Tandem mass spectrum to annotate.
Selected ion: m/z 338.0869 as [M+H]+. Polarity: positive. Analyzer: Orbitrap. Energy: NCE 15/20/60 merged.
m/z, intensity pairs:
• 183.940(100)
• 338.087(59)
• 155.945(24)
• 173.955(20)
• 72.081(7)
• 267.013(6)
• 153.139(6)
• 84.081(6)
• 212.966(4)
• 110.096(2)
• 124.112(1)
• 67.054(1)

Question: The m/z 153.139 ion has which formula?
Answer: C9H17N2+
Question: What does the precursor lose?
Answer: C4H9N (pyrrolidine) to 267.013
Question: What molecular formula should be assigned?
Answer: C15H20BrN3O
Question: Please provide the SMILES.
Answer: O=C(c1cncc(Br)c1)N1CCC(N2CCCC2)CC1
